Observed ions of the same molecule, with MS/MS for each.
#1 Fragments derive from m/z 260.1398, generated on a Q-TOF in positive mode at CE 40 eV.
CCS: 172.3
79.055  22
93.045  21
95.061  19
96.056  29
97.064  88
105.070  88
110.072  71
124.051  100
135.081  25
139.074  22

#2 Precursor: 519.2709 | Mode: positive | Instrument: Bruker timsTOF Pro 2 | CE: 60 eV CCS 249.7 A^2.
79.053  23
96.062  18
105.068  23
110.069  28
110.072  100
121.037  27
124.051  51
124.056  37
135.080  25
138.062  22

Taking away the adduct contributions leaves 259.1325 from 260.1398 as [M+H]+; 259.1318 from 519.2709 as [2M+H]+.
formula	C14H17N3O2
fragments	from the [M+H]+ precursor, 135.081 C9H11O+, 124.051 C5H6N3O+, 110.072 C5H8N3+, 105.070 C8H9+, 96.056 C4H6N3+
smiles	Cc1cc(C)cc(OCC(=O)Nc2c[nH]nc2C)c1
name	2-(3,5-dimethylphenoxy)-N-(3-methyl-1H-pyrazol-4-yl)acetamide
